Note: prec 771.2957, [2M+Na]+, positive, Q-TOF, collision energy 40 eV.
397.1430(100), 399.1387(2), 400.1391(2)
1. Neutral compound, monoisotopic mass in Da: 374.1525
2. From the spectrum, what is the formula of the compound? C17H22N6O2S
